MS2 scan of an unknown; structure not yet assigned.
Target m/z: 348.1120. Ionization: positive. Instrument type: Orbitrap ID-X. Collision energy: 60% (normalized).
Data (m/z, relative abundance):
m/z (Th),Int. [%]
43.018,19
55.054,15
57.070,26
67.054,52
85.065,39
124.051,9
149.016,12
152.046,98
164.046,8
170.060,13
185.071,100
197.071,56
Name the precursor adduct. [M+H]+. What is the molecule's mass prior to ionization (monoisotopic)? 347.1037. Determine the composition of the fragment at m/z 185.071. C11H9N2O+. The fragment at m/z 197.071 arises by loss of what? C5H10ClNO2. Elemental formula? C17H18ClN3O3. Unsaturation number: 10. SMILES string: O=C1NC2=C(C(=O)N(CC3CCCO3)C2)C(c2ccccc2Cl)N1.
